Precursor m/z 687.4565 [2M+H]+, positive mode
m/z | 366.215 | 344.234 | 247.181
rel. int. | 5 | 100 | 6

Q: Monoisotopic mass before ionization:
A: 343.2260
Q: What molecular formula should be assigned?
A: C20H29N3O2
Q: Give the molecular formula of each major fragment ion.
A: 344.234 C20H30N3O2+, 247.181 C15H23N2O+
Q: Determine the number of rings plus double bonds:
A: 8
Q: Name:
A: N-{[1-(2,3-dimethylbenzoyl)piperidin-3-yl]methyl}pyrrolidine-2-carboxamide
Q: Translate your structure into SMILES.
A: Cc1cccc(C(=O)N2CCCC(CNC(=O)C3CCCN3)C2)c1C
Q: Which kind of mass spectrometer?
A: Bruker timsTOF Pro 2
Q: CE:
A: 40 eV
Q: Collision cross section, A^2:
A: 261.6
